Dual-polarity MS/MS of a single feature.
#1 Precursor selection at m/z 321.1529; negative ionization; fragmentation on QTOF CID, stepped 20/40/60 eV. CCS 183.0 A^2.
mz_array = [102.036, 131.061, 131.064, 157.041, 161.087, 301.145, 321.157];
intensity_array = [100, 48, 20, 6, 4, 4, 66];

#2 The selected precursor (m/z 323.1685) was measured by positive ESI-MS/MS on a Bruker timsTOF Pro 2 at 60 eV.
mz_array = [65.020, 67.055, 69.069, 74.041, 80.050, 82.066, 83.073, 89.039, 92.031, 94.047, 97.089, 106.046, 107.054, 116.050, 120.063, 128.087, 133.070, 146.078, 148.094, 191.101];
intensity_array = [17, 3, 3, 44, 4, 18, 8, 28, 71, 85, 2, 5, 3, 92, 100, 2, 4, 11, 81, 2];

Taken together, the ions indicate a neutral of 322.1602 from 321.1529 as [M-H]-; 322.1612 from 323.1685 as [M+H]+.
- What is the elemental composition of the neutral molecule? C16H20F2N4O
- Which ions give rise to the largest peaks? from the [M-H]- precursor, 301.145 C16H18FN4O-, 157.041 C9H5N2O-, 131.061 C8H7N2-
- Structure, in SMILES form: N#Cc1cccc(CNC(=O)NC2CCN(CC(F)F)CC2)c1
